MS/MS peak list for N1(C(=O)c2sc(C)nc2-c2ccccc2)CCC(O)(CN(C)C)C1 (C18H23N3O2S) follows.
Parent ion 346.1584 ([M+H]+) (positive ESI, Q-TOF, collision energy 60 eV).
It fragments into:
89.0389|232; 133.0111|1000; 135.0075|55; 174.0379|31; 202.0328|51
CCS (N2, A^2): 179.6
